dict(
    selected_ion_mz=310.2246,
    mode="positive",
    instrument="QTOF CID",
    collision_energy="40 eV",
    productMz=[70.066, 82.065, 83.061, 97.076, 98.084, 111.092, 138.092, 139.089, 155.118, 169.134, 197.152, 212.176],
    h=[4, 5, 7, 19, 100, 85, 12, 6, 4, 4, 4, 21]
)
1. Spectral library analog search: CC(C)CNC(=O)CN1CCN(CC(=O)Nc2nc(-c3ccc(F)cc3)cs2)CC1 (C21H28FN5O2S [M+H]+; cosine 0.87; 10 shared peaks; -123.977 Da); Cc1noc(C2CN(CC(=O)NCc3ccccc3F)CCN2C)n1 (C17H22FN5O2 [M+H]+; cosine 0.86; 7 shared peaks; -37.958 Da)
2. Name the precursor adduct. [M+H]+
3. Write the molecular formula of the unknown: C15H27N5O2
4. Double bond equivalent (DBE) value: 5
5. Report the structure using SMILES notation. CCc1nnc(CN2CCN(CC(=O)NCC(C)C)CC2)o1
6. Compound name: 2-{4-[(5-ethyl-1,3,4-oxadiazol-2-yl)methyl]piperazin-1-yl}-N-(2-methylpropyl)acetamide
